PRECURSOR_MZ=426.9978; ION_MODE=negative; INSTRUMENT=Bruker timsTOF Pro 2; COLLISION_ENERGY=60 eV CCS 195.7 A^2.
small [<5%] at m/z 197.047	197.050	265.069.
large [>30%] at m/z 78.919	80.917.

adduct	[M-H]-
neutral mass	428.0042
formula	C16H17BrN2O5S
fragments	78.919 Br-
diagnostic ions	78.919 = bromide
smiles	Cc1cc(Br)oc1C(=O)Nc1ccc(S(=O)(=O)N2CCOCC2)cc1
name	5-bromo-3-methyl-N-[4-(morpholine-4-sulfonyl)phenyl]furan-2-carboxamide
